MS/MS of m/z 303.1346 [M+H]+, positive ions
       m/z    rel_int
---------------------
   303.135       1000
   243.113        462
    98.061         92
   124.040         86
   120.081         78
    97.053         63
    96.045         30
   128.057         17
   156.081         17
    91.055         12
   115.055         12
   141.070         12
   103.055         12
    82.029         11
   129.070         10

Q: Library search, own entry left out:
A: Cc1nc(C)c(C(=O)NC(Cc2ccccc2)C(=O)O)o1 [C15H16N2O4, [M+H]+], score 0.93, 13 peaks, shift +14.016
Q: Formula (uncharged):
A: C16H18N2O4
Q: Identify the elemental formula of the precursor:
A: C16H19N2O4+
Q: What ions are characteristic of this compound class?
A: 120.081 = phenylalanine immonium
Q: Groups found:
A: ester; amide; methoxy; benzene ring
Q: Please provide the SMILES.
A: COC(=O)C(Cc1ccccc1)NC(=O)c1oc(C)nc1C
Q: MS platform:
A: Bruker timsTOF Pro 2
Q: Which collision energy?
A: 20/40/60 eV combined
Q: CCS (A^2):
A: 173.6
